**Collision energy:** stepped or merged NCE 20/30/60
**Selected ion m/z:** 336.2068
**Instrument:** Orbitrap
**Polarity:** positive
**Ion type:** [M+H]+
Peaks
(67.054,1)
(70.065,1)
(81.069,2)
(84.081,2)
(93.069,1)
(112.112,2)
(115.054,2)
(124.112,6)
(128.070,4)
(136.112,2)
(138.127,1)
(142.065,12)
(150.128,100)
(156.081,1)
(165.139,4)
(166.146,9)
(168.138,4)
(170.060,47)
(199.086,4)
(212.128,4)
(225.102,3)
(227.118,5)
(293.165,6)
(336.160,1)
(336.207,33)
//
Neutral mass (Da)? 335.1998. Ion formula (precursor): C21H26N3O+. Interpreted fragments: 293.165 C19H21N2O+, 227.118 C14H15N2O+, 170.060 C11H8NO+, 166.146 C10H18N2+, 165.139 C10H17N2+, 150.128 C10H16N+, 142.065 C10H8N+, 124.112 C8H14N+. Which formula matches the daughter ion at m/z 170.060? C11H8NO+. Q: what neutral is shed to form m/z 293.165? C2H5N. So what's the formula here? C21H25N3O. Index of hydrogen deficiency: 11. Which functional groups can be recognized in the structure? amide; tertiary amine; benzene ring; pyridine; pyrrolidine. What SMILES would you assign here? Cc1ccnc2ccc(C(=O)N3CC(N4CC5CCCC5C4)C3)cc12.
